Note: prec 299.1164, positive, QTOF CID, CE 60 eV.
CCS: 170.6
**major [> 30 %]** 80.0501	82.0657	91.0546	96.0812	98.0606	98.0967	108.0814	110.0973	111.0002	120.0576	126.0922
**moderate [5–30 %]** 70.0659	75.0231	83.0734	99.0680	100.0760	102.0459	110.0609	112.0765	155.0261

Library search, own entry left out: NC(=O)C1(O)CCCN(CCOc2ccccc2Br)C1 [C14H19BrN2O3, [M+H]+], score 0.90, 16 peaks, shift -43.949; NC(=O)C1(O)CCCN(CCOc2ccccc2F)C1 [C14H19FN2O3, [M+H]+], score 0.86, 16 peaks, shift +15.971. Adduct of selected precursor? [M+H]+. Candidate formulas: C14H19ClN2O3 (+2.4 ppm), C12H16ClFN6 (-6.0 ppm), C11H23ClN2O3S (-8.9 ppm), C9H17ClF2N6O (-9.8 ppm); 38 CHNOPSFCl formulas within 10 ppm. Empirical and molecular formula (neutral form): C14H19ClN2O3. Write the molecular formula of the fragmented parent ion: C14H20ClN2O3+. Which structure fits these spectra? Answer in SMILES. N1(CCOc2cccc(Cl)c2)CCCC(O)(C(N)=O)C1.
